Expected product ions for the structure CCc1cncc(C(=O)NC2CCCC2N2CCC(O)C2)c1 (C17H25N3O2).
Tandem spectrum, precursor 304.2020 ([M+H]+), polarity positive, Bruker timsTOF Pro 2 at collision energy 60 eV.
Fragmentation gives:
77.039	230
78.035	82
79.055	187
80.050	25
93.058	86
106.066	999
108.081	122
134.061	285
136.065	81
151.087	269
